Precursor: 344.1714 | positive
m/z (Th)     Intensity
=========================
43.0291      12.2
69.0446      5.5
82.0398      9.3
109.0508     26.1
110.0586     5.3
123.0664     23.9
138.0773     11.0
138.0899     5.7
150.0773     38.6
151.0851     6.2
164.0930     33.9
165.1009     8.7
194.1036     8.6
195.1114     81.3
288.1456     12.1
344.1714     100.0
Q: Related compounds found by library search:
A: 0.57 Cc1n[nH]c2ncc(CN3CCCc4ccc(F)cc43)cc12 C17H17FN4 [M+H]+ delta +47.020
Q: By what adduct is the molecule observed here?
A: [M+H]+
Q: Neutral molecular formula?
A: C17H21N5O3
Q: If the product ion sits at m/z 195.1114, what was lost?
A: C9H9O2
Q: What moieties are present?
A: ketone; benzene ring; morpholine
Q: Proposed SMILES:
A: CCC(=O)c1ccc(OCc2nc(N)nc(N3CCOCC3)n2)cc1
Q: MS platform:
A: Orbitrap ID-X, MSn scans merged into one pseudo-MS2
Q: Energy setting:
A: NCE 20/40/45/60 merged
